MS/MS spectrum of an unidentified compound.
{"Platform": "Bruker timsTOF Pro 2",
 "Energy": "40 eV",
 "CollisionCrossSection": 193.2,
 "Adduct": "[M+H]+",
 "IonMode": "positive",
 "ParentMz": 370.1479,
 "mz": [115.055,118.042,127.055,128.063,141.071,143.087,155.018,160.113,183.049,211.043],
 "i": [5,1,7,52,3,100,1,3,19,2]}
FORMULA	C21H23NO3S
SMILES	CCS(=O)(=O)c1cccc(CC(=O)N2CC3CCC2c2ccccc23)c1
